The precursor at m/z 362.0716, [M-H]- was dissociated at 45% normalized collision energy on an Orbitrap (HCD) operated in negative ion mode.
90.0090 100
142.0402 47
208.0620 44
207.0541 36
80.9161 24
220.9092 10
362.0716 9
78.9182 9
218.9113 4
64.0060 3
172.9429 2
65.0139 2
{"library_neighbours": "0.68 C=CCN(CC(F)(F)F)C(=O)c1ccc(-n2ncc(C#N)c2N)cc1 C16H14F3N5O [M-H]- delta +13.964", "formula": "C18H13N5O2S", "name": "N-(3-cyanopyrimido[1,2-a]benzimidazol-2-yl)-2-methylbenzenesulfonamide", "smiles": "Cc1ccccc1S(=O)(=O)Nc1nc2nc3ccccc3n2cc1C#N"}
